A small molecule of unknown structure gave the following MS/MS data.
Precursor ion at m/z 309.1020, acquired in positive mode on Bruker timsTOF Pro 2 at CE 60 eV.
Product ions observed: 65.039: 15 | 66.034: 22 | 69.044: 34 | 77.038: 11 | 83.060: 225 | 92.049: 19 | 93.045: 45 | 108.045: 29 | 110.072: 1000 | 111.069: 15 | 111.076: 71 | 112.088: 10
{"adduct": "[M+H]+", "precursor_ion": "C13H17N4O3S+", "fragments": "110.072 C5H8N3+; 93.045 C5H5N2+; 83.060 C4H7N2+", "formula": "C13H16N4O3S", "rdbe": "8", "smiles": "S(=O)(=O)(Nc1cc(C)nn1C)c1ccc(NC(C)=O)cc1", "name": "N-{4-[(1,3-dimethyl-1H-pyrazol-5-yl)sulfamoyl]phenyl}acetamide"}
